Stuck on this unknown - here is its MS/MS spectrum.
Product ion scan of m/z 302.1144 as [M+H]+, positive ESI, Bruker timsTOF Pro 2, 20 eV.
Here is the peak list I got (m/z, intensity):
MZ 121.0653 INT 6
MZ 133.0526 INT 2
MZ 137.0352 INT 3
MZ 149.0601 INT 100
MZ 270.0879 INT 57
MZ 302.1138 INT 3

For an [M+H]+ ion, the uncharged species has mass 302.1144 - 1.0073 = 301.1071 Da.
Searched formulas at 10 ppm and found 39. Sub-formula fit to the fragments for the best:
C12H16FN3O5 -0.9 ppm, 100%
C15H15N3O4 +2.9 ppm, 100%
C10H16ClN7O2 +5.7 ppm, 100%
Tie-break: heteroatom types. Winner C15H15N3O4 (+2.9 ppm, RDBE 10); runner-up C12H16FN3O5 needs more element kinds.
So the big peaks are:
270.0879 C14H12N3O3+, loss of methanol (CH4O)
149.0601 C9H9O2+, loss of C6H7N3O2
137.0352 C6H5N2O2+, loss of C9H11NO2
121.0653 C8H9O+, loss of C7H7N3O3
Rough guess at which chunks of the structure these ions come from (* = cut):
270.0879 *C(=O)c1ccc(CNC(=O)c2ccc(=O)n(C)n2)cc1
149.0601 *Cc1ccc(C(=O)OC)cc1
137.0352 *C(=O)c1ccc(=O)n(C)n1
121.0653 *Cc1ccc(C(*)=O)cc1
Candidate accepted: COC(=O)c1ccc(CNC(=O)c2ccc(=O)n(C)n2)cc1, C15H15N3O4.
